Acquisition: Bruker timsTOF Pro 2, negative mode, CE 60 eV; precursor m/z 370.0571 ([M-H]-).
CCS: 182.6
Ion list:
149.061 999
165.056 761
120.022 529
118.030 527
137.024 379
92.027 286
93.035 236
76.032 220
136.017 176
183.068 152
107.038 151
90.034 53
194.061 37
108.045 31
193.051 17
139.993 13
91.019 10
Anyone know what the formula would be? C16H15F2NO5S. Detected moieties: ester; aniline nitrogen; sulfonamide; benzene ring. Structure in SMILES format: CCOC(=O)c1ccc(S(=O)(=O)Nc2ccccc2OC(F)F)cc1.
